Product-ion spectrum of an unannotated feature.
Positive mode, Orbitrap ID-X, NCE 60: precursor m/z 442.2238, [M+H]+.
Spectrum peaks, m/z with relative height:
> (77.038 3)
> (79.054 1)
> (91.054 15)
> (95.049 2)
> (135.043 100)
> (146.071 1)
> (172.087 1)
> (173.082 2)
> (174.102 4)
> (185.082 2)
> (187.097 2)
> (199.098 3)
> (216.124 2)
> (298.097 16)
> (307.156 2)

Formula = C26H27N5O2
Smiles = COc1ccccc1C(=O)N1CCCC2(C1)Nc1cccnc1N=C2NCc1ccccc1
